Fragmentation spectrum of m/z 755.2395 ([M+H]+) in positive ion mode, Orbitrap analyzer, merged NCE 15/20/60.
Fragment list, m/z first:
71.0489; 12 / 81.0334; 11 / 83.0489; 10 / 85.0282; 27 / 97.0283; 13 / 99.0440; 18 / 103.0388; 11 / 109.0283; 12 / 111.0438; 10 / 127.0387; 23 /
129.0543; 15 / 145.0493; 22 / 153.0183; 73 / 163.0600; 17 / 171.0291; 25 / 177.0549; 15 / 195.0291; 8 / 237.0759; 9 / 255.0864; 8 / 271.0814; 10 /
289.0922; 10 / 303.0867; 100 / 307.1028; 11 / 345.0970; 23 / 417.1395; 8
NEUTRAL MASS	754.2320
PRECURSOR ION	C34H43O19+
FORMULA	C34H42O19
GROUPS	carboxylic acid, ester, ketone, phenol, alcohol, methoxy, glycoside
SMILES	COc1cc(C2CC(=O)c3c(O)cc(OC4OC(COC(=O)CC(C)(O)CC(=O)O)C(O)C(O)C4OC4OC(C)C(O)C(O)C4O)cc3O2)ccc1O
